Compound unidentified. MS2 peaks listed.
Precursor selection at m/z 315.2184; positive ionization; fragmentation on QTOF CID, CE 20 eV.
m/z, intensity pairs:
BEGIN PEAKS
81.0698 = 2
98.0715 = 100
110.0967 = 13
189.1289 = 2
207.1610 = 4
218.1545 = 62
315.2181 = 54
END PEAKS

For [M+H]+ the neutral molecule weighs 315.2184 - 1.0073 = 314.2111.
Formula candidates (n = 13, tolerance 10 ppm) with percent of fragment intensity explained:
C18H26N4O +1.5 ppm, 100%
C15H27FN4O2 -2.2 ppm, 66%
C16H31N2O2P -3.8 ppm, 65%
C11H23FN10 +6.4 ppm, 99%
Coverage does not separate C18H26N4O from C11H23FN10; the formula is C18H26N4O (+1.5 ppm, RDBE 8).
Reading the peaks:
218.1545 C14H20NO+, loss of C4H7N3
207.1610 C11H19N4+, loss of C7H8O
110.0967 C7H12N+, loss of C11H15N3O
98.0715 C4H8N3+, loss of C14H19NO
Substructures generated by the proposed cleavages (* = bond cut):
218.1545 *CNC1CCCCC1Oc1cccc(C)c1
207.1610 *C1CCCCC1NCc1nnc(C)n1C
110.0967 *CNC1CCCCC1*
98.0715 *c1nnc(C)n1C
Formula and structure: C18H26N4O; Cc1cccc(OC2CCCCC2NCc2nnc(C)n2C)c1
